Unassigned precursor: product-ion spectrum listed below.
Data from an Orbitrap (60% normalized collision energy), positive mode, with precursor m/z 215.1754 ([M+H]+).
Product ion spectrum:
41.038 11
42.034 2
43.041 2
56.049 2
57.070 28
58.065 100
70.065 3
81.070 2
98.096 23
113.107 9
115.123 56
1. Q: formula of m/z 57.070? C4H9+
2. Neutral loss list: C5H8O2 (C5H8O2 (Boc group as isobutene + CO2)) to 115.123
3. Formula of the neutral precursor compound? C11H22N2O2
4. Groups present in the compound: secondary amine, carbamate, piperazine
5. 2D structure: CC1CN(C(=O)OC(C)(C)C)C(C)CN1
